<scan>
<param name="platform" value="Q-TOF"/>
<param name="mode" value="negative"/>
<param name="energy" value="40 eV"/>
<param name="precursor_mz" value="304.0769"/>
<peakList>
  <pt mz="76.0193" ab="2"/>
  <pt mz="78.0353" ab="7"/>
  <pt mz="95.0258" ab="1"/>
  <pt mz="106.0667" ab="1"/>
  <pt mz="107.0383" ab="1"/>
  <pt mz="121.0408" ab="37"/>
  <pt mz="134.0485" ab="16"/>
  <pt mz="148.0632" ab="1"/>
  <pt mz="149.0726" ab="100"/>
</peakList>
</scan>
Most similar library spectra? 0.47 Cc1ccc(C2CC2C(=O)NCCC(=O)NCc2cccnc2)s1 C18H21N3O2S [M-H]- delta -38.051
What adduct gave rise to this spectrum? [M-H]-
How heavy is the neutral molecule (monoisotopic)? 305.0834
Which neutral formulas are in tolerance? C14H13ClFN5 (-0.6 ppm), C14H15N3O3S (+2.5 ppm), C10H14F2N5O2P (-3.7 ppm), C8H18Cl2FN5O2 (+6.6 ppm), C10H21ClFNO4S (-7.2 ppm); 52 CHNOPSFCl formulas within 10 ppm
Which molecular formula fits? C14H15N3O3S
Structure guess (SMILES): CCN(CCc1nccs1)C(=O)c1ccc(C(=O)O)cn1
